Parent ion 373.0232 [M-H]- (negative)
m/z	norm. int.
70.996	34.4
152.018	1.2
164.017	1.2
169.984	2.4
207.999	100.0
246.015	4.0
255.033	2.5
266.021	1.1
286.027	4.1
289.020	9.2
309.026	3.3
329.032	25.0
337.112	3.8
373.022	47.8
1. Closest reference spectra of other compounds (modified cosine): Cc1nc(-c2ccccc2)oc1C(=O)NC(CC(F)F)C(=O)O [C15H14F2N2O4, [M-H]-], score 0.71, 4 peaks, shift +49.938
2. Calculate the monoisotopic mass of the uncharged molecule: 374.0303
3. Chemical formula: C15H13ClF2N2O3S
4. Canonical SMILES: C(CC(F)F)(NC(=O)c1sc(-c2ccc(Cl)cc2)nc1C)C(=O)O
5. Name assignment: 2-{[2-(4-chlorophenyl)-4-methyl-1,3-thiazol-5-yl]formamido}-4,4-difluorobutanoic acid
6. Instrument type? Bruker timsTOF Pro 2
7. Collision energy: 20/40/60 eV combined
8. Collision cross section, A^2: 187.0
